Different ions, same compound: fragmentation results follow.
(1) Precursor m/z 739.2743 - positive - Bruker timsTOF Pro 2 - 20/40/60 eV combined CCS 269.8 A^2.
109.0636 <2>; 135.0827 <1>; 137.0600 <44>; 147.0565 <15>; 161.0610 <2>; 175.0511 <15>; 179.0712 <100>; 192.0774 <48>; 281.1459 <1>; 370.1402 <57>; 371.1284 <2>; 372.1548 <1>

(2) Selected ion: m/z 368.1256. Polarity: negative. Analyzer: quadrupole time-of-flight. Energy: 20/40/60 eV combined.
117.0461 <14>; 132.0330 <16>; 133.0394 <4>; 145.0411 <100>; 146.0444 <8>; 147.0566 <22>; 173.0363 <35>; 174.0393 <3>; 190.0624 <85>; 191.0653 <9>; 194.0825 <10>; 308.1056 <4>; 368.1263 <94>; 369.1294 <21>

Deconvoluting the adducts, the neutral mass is 369.1335 from 739.2743 as [2M+H]+; 369.1329 from 368.1256 as [M-H]-.
Which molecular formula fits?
C19H19N3O5
What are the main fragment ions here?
from the [2M+H]+ precursor, 370.1402 C19H20N3O5+; 192.0774 C9H10N3O2+; 179.0712 C10H11O3+; 175.0511 C9H7N2O2+; 137.0600 C8H9O2+
Structure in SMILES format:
C(=O)(O)CC(NC(=O)Cn1c(=O)[nH]c2ccccc21)c1ccc(OC)cc1
